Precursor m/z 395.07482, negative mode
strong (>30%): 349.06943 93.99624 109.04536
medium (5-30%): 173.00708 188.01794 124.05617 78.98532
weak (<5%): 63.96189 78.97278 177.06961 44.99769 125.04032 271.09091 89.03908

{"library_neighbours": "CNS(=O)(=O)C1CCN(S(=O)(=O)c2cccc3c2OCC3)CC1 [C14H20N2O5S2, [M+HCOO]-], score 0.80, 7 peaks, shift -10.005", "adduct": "[M+HCOO]-", "formula": "C13H19FN2O4S2", "fragments": "349.06943 C13H18FN2O4S2-; 109.04536 C7H6F-; 93.99624 CH4NO2S-; 78.98532 CH3O2S-; 78.97278 HNO2S-; 63.96189 O2S-", "neutral_losses": "CH2O2 (formic acid from the adduct) to 349.06943", "smiles": "Cc1ccc(S(=O)(=O)N2CCCC(NS(C)(=O)=O)C2)cc1F", "instrument": "Orbitrap ID-X", "collision_energy": "NCE 15/20/60 merged"}
